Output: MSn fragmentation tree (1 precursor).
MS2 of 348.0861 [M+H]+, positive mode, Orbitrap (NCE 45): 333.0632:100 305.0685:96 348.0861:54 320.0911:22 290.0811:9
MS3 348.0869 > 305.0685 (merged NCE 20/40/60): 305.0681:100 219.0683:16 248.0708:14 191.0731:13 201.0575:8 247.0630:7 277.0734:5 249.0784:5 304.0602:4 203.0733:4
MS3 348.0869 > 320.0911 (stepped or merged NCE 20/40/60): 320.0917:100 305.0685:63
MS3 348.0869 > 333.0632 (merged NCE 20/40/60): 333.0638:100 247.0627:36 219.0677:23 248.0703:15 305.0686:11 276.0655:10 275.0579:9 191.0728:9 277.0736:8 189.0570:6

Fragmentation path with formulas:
C20H14NO5+ -(C2H3O)-> C18H11NO4+
C20H14NO5+ -(CO)-> C19H14NO4+
C20H14NO5+ -(CH3)-> C19H11NO5+
{"formula": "C20H13NO5", "np_class": "Alkaloids > Tyrosine alkaloids > Isoquinoline alkaloids", "name": "Hydroxysanguinarine", "smiles": "Cn1c(=O)c2c3c(ccc2c2ccc4cc5c(cc4c21)OCO5)OCO3"}
